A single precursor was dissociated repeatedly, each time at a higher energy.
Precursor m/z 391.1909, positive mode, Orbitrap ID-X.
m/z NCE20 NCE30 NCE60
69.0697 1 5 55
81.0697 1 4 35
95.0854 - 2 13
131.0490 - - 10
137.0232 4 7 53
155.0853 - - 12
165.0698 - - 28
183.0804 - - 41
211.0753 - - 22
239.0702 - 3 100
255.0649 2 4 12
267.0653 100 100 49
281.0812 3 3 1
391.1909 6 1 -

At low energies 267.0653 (C16H11O4+) dominates the spectrum; 239.0702 (C15H11O3+) does so at high energies.
- State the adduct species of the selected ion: [M+H]+
- Fragmentation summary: 267.0653 C16H11O4+, 255.0649 C15H11O4+, 239.0702 C15H11O3+, 211.0753 C14H11O2+, 155.0853 C12H11+, 81.0697 C6H9+, 69.0697 C5H9+
- Which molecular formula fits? C25H26O4
- Annotated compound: Corylifol A
- Resolved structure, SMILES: CC(C)=CCCC(C)=CCc1cc(-c2coc3cc(O)ccc3c2=O)ccc1O
- Which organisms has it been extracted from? Cullen corylifolium
